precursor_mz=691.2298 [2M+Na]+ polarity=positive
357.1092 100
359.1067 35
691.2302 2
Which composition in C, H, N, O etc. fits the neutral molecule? C16H19ClN4O2. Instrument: Bruker timsTOF Pro 2. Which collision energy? 20 eV. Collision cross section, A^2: 257.2.
